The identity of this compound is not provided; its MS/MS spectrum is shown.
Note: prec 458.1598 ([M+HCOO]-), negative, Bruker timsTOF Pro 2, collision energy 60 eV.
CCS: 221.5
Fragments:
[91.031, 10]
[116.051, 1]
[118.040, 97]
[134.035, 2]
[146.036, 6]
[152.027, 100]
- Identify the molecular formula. C21H24ClN5O2
- Best-matching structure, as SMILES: n1cc(C(=O)NCC(c2ccc(Cl)cc2)N2CCOC(C)(C)C2)c2cccnn12
